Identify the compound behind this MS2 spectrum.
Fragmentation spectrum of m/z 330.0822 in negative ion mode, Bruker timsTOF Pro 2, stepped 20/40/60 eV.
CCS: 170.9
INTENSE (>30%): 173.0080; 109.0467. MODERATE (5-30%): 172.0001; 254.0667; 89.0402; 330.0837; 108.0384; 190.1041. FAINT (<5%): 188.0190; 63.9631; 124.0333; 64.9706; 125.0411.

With [M-H]- as the ion type, we get M = 330.0822 + 1.0073 = 331.0895.
Formula: C14H18FNO5S, +1.5 ppm, RDBE 6 (one of 63 candidates at 10 ppm).
Fragment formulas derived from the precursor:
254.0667 C12H13FNO2S-, loss of C2H4O3
173.0080 C7H6FO2S-, loss of C7H11NO3
172.0001 C7H5FO2S-, loss of C7H12NO3
109.0467 C7H6F-, loss of C7H11NO5S
89.0402 C7H5-, loss of C7H12FNO5S
Output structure COCC1(C(=O)O)CCCN1S(=O)(=O)c1cc(C)cc(F)c1, formula C14H18FNO5S.
